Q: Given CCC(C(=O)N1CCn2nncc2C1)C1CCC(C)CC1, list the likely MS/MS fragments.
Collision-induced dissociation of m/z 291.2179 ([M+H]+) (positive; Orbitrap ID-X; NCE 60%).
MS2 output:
BIG PEAKS (30-100%): [83.085 55.054]
MID-SIZE PEAKS (5-30%): [97.101 80.049 69.070 57.070 54.034 41.039]
SMALL PEAKS (0-5%): [123.066 81.070 56.049 44.049]
